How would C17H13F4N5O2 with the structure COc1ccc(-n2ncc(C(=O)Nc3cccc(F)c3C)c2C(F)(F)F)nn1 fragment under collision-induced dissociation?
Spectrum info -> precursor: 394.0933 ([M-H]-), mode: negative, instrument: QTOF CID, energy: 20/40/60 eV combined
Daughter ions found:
M/Z,RelativeIntensity,Annotation
109.0278,0.12,
124.0527,0.05,
158.0231,0.15,
172.0228,0.08,
173.0093,0.11,
173.0255,0.05,
173.0466,0.25,C8H5N4O-
186.0284,0.12,
192.0254,0.05,
193.0333,0.06,C8H3F2N4-
200.0282,0.08,
208.0203,0.09,
212.0069,0.05,C8HF3N3O-
216.0388,0.27,
223.0431,0.17,
227.0194,0.05,
239.0185,0.16,C9H2F3N4O-
243.0502,1.00,C9H6F3N4O-
269.0287,0.13,C10H4F3N4O2-
394.0923,0.27,C17H12F4N5O2-
